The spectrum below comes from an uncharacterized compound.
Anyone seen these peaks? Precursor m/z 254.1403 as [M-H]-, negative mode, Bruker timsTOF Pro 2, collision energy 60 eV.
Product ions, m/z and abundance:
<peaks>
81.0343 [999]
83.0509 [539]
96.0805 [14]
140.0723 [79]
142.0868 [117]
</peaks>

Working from [M-H]-: M = 254.1403 + 1.0073 = 255.1476 Da.
Against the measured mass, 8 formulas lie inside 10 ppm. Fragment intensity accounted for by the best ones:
C13H21NO4 +2.0 ppm, 100%
C11H23F2NOS +2.9 ppm, 32%
C14H17N5 -3.2 ppm, 89%
C7H22N5O3P +6.1 ppm, 38%
C11H18FN5O -7.7 ppm, 100%
Rather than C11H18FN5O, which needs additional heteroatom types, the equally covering C13H21NO4 is selected (+2.0 ppm, RDBE 4).
The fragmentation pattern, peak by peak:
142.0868 C7H12NO2-, loss of C6H8O2
140.0723 C7H10NO2-, loss of C6H10O2
83.0509 C5H7O-, loss of C8H13NO3
81.0343 C5H5O-, loss of C8H15NO3
Possible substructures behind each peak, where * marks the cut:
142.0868 *N1CCC(CC(=O)O)CC1
140.0723 *N1CCC(CC(=O)O)CC1
83.0509 *C1(O)CCCC1
Everything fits O=C(O)CC1CCN(C(=O)C2(O)CCCC2)CC1, a C13H21NO4 molecule.
